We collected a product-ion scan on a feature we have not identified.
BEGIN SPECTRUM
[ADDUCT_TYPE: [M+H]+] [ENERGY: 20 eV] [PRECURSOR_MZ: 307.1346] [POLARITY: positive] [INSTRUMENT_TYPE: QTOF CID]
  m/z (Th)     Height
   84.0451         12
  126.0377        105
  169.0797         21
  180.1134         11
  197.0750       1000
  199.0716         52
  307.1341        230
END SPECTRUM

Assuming [M+H]+, what neutral mass results? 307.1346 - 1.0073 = 306.1273 Da.
Mass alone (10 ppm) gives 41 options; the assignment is C13H18N6OS, error +3.4 ppm, RDBE 8.
Which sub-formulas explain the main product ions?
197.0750 C9H13N2OS+, loss of C4H6N4
126.0377 C6H8NS+, loss of C7H11N5O
Bond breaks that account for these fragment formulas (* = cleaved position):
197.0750 *CN1CCOC(c2nc(C)cs2)C1
126.0377 *CC(*)c1nc(C)cs1
Structure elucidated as Cc1csc(C2CN(Cc3nnnn3C3CC3)CCO2)n1; its formula is C13H18N6OS.
